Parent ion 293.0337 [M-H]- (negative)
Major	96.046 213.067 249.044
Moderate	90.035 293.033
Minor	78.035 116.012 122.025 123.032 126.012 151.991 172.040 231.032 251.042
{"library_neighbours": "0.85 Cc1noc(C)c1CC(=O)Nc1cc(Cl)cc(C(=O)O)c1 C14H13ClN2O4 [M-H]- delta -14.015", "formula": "C13H11ClN2O4", "neutral_losses": "CO2 (carbon dioxide) to 249.044", "smiles": "Cc1nc(C)c(C(=O)Nc2cc(Cl)cc(C(=O)O)c2)o1", "instrument": "Bruker timsTOF Pro 2", "collision_energy": "20/40/60 eV combined", "ccs": "175.6"}
